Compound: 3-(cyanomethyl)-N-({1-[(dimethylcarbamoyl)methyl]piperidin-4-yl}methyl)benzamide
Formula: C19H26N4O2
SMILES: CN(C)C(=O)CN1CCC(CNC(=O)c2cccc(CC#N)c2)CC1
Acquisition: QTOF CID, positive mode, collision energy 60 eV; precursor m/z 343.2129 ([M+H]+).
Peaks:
81.0700;0.020 / 82.0653;0.034 / 89.0387;0.106 / 94.0656;0.037 / 95.0731;0.033 / 108.0807;0.031 / 110.0968;0.146 / 116.0500;0.686 / 144.0449;1.000
Ion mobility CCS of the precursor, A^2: 186.7
